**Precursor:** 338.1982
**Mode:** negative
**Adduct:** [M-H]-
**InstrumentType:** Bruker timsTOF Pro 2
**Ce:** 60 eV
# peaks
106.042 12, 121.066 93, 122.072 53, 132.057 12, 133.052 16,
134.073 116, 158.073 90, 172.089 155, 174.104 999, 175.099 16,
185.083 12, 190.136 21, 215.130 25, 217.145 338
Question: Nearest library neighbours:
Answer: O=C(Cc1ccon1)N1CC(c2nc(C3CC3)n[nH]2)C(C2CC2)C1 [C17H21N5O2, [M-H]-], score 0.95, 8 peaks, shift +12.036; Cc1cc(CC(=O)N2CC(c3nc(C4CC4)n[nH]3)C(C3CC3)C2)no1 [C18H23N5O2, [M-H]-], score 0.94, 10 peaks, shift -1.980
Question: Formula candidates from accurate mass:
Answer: C19H25N5O (-1.3 ppm), C16H26FN5O2 (-4.6 ppm), C17H30N3O2P (-6.2 ppm), C16H28F3NO3 (+9.9 ppm); 20 CHNOPSFCl formulas within 10 ppm
Question: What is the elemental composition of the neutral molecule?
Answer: C19H25N5O
Question: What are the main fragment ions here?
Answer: 217.145 C12H17N4-; 174.104 C10H12N3-; 172.089 C10H10N3-
Question: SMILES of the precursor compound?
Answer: Cc1cc(C)c(C(=O)N2CC(c3nc(C4CC4)n[nH]3)C(C3CC3)C2)[nH]1
